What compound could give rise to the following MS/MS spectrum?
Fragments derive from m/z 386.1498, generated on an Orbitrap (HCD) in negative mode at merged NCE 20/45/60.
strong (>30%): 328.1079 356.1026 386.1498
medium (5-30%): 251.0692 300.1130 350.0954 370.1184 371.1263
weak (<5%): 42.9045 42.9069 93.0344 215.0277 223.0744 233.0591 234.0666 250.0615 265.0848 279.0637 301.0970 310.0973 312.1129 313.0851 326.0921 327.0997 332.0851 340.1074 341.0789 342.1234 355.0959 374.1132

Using [M-H]-, the arithmetic 386.1498 + 1.0073 gives 387.1571 Da for M.
Exam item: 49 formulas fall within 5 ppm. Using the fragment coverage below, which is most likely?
C17H22N7O2P -0.5 ppm, 91%
C18H22ClN7O -0.9 ppm, 91%
C13H19F2N9O3 -2.1 ppm, 92%
C23H21N3O3 -3.1 ppm, 92%
C14H23FN7O3P -3.4 ppm, 91%
Tie-break: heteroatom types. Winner C23H21N3O3 (-3.1 ppm, RDBE 15); runner-up C13H19F2N9O3 needs more element kinds.
Subformula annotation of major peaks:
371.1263 C22H17N3O3-, loss of a methyl radical (CH3)
370.1184 C22H16N3O3-, loss of CH4
356.1026 C21H14N3O3-, loss of C2H6
328.1079 C20H14N3O2-, loss of C3H6O
326.0921 C20H12N3O2-, loss of C3H8O
Here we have APS-2-79, C23H21N3O3, whose SMILES is COc1cc2ncnc(Nc3ccc(Oc4ccccc4)cc3C)c2cc1OC.
